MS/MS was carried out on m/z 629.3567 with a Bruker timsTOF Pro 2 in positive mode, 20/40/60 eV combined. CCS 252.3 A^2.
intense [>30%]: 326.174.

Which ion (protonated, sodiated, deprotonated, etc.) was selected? [2M+Na]+
Monoisotopic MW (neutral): 303.1834
Top-ranked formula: C18H25NO3
